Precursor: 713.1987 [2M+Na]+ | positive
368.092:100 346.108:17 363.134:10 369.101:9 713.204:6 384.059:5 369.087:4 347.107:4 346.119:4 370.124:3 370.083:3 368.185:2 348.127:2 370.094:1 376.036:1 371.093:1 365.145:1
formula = C18H19NO4S
rdbe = 10
instrument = Bruker timsTOF Pro 2
collision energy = 20 eV
ccs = 241.3
